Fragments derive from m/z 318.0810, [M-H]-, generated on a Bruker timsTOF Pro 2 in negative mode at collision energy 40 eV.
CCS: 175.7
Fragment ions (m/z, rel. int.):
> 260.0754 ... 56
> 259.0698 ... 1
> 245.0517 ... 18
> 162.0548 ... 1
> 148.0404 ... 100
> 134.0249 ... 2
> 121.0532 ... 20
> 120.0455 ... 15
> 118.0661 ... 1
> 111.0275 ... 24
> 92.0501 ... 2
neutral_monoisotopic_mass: 319.0878. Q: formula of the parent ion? C16H16NO4S-. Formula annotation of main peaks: 260.0754 C14H14NO2S-; 245.0517 C13H11NO2S-; 148.0404 C8H6NO2-; 121.0532 C7H7NO-; 120.0455 C7H6NO-; 111.0275 C6H7S-. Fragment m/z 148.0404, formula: C8H6NO2-. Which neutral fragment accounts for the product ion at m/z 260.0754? C2H2O2. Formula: C16H17NO4S. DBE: 9. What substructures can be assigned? carboxylic acid, amide, benzene ring, thiophene. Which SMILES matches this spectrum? c1(OCC(=O)O)ccc(NC(=O)c2sc(C)cc2C)c(C)c1.
